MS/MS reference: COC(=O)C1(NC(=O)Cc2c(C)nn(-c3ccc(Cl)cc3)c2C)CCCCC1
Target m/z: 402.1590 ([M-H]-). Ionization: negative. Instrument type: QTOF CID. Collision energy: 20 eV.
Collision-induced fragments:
# +, up to 5%
349.1261
# ++, 5 to 30%
402.1552 [C21H25ClN3O3-]
# +++, over 30%
370.1326 [C20H21ClN3O2-]	326.1404 [C19H21ClN3-]	326.1470
CCS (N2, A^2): 201.4
